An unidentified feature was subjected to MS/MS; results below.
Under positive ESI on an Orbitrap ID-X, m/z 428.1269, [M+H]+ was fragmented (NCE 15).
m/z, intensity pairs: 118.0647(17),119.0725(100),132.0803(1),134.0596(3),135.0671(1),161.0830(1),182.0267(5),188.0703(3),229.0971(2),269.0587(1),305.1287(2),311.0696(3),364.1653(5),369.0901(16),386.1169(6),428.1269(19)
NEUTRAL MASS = 427.1202
PRECURSOR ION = C21H22N3O5S+
FRAGMENTS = 386.1169 C19H20N3O4S+, 369.0901 C19H17N2O4S+, 311.0696 C13H15N2O5S+, 188.0703 C11H10NO2+, 182.0267 C8H8NO2S+, 119.0725 C8H9N+, 118.0647 C8H8N+
NEUTRAL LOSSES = C2H2O (ketene) to 386.1169
FORMULA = C21H21N3O5S
RDBE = 13
GROUPS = amide; methoxy; aniline nitrogen; sulfonamide; benzene ring
SMILES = COc1ccc(-c2c(C)noc2NC(C)=O)cc1S(=O)(=O)N1CCc2ccccc21
NAME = N-{4-[3-(2,3-DIHYDRO-1H-INDOLE-1-SULFONYL)-4-METHOXYPHENYL]-3-METHYL-1,2-OXAZOL-5-YL}ACETAMIDE
